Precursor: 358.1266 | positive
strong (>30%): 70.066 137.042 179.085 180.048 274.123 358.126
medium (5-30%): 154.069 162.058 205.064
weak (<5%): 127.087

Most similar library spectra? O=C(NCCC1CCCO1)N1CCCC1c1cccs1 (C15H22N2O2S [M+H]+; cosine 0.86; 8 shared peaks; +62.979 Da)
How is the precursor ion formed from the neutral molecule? [M+H]+
Formula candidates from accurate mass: C8H20F4N5O4P (+1.2 ppm), C12H24NO9P (+1.3 ppm), C15H23N3O3S2 (+3.5 ppm), C15H16ClN9 (-6.7 ppm), C20H23NOS2 (-7.8 ppm); 76 CHNOPSFCl formulas within 10 ppm
Which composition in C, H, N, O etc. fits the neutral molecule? C15H23N3O3S2
Characteristic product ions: 70.066 = pyrrolinium (proline/pyrrolidine immonium)
SMILES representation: CS(=O)(=O)N1CCCC1CNC(=O)N1CCCC1c1cccs1
Which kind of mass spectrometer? Bruker timsTOF Pro 2
CE: 20 eV
CCS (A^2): 177.7
